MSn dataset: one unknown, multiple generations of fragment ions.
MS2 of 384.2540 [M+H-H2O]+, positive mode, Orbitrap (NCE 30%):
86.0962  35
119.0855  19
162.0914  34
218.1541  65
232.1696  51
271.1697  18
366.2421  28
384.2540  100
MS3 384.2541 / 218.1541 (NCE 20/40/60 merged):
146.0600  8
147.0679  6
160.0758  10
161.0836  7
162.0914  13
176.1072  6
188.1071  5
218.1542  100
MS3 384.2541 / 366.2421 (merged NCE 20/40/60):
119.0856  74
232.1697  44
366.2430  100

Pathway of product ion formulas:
C24H34NO3+, minus H2O gives C24H32NO2+
Formula	C24H35NO4
Smiles	CC1=CC2C=C(C)C(C)C3C(CC(C)C)NC(=O)C23OC(=O)C=CCC(O)CC1
